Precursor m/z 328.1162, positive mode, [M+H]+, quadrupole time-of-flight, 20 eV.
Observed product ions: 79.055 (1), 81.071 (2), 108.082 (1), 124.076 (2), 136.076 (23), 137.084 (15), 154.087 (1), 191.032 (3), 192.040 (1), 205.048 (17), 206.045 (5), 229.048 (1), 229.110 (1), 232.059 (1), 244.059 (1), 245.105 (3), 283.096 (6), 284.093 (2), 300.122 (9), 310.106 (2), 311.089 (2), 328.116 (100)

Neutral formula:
C16H16F3NO3
Give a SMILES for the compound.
FC(F)(F)COc1ccc(OCc2noc3c2CCCC3)cc1
